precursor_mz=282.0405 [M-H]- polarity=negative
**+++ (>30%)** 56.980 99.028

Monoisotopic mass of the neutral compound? 283.0479
Formulas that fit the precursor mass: C13H11F2NO2S (-0.3 ppm), C16H10FNOS (+3.8 ppm), C9H18NO3PS2 (+4.3 ppm); 23 CHNOPSFCl formulas within 5 ppm
MolecularFormula: C13H11F2NO2S
Functional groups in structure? carboxylic acid; benzene ring; thiazole; aryl fluoride
Chemical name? 2-[2-(2,5-difluorophenyl)-1,3-thiazol-4-yl]-2-methylpropanoic acid
Structural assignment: CC(C)(C(=O)O)c1csc(-c2cc(F)ccc2F)n1
Instrument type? Orbitrap ID-X
Energy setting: 60% (normalized)
